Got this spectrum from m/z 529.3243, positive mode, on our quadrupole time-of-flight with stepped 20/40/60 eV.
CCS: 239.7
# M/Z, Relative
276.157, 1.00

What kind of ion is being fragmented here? [2M+Na]+
Suggest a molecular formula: C14H23NO3
